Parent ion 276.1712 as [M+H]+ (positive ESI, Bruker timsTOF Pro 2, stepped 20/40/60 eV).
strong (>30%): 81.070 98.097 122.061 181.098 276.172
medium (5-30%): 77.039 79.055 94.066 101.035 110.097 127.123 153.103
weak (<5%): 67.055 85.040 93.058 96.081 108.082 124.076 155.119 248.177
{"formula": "C15H21N3O2", "smiles": "Cc1cc(C)c(C(=O)N2CC(=O)NC3CCCCC32)[nH]1"}
